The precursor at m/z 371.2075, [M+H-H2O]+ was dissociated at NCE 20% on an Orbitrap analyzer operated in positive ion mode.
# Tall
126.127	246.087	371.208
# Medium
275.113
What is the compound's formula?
C20H28N4O4
Give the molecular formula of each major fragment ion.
275.113 C13H15N4O3+; 246.087 C12H12N3O3+; 126.127 C8H16N+
Connectivity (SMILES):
O=C(NCC1(O)CCCCCC1)Nc1ccc2nc(N3CCOCC3)oc2c1
